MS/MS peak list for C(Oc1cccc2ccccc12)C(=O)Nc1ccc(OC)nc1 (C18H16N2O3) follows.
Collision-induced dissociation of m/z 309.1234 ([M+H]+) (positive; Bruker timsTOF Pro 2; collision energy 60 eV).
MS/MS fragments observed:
large (>30%) | 109.0405 [C5H5N2O+] 123.0561 [C6H7N2O+] 150.0432 [C7H6N2O2+] 165.0666 [C8H9N2O2+]
medium (5-30%) | 80.0498 [C5H6N+] 82.0290 108.0450 [C6H6NO+] 133.0402 [C7H5N2O+]
CCS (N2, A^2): 175.3
